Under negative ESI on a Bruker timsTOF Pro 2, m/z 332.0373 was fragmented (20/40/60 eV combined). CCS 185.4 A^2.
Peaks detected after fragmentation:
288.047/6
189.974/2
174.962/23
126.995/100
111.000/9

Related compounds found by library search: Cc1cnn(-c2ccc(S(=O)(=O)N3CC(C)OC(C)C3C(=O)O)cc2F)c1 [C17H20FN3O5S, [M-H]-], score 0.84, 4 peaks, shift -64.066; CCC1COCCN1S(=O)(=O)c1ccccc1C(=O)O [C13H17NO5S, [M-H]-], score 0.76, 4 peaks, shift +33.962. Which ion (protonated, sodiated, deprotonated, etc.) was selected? [M-H]-. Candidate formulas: C13H16ClNO5S (+2.4 ppm), C11H12F5NO3S (-3.7 ppm), C11H13ClFN5O2S (-5.0 ppm); 90 CHNOPSFCl formulas within 10 ppm. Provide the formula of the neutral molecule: C13H16ClNO5S. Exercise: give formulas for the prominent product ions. 174.962 C6H4ClO2S-, 126.995 C6H4ClO-, 111.000 C6H4Cl-. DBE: 6. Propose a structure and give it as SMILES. O=C(O)c1ccc(S(=O)(=O)N2CC(O)CCC2C)cc1Cl. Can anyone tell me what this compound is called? rac-2-chloro-4-{[(2R,5R)-5-hydroxy-2-methylpiperidin-1-yl]sulfonyl}benzoic acid.
